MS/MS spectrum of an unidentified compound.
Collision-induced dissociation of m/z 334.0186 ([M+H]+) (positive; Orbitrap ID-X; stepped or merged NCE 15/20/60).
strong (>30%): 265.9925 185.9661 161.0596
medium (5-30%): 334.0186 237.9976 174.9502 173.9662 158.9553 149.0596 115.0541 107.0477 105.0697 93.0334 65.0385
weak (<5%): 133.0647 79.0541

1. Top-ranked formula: C14H12BrN3O2
2. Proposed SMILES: c1nc(NCC(c2ccco2)c2ccco2)ncc1Br
